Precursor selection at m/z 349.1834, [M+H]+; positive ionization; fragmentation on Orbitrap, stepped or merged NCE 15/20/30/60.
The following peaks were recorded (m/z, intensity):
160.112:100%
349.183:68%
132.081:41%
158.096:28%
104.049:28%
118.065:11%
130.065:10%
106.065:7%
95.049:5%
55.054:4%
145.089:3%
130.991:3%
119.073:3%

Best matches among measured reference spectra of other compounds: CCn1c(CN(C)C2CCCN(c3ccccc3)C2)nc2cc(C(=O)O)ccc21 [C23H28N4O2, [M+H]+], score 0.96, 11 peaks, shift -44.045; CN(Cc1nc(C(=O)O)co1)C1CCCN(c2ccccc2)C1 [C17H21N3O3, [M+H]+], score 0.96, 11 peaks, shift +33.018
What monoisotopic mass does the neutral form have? 348.1762
Which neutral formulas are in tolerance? C18H22F2N4O (-0.1 ppm), C18H30F2S2 (+1.2 ppm), C15H29ClN4OS (+3.1 ppm), C14H29N4O2PS (+3.6 ppm); 21 CHNOPSFCl formulas within 5 ppm
Chemical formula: C18H22F2N4O
What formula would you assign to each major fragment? 160.112 C11H14N+, 158.096 C11H12N+, 132.081 C9H10N+, 118.065 C8H8N+, 104.049 C7H6N+
What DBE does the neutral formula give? 9
Proposed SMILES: N1(c2ccccc2)CCCC(N(C)C(=O)c2ccnn2CC(F)F)C1
Record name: 1-(2,2-difluoroethyl)-N-methyl-N-(1-phenylpiperidin-3-yl)-1H-pyrazole-5-carboxamide
